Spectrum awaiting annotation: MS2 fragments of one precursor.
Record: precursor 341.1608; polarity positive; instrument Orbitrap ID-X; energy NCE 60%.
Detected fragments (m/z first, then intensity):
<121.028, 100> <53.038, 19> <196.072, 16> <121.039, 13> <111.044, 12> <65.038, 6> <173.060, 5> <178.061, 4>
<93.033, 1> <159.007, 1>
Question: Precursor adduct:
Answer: [M+H]+
Question: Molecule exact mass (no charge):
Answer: 340.1535
Question: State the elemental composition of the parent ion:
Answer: C18H21N4O3+
Question: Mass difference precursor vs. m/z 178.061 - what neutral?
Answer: C10H13NO
Question: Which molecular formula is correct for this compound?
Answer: C18H20N4O3
Question: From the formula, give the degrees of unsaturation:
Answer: 11
Question: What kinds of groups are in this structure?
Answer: amide; benzene ring; pyrazole; alkyne
Question: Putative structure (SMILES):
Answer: C#CCCOc1ccc(C(=O)Nc2c(C(N)=O)n[nH]c2C(C)C)cc1
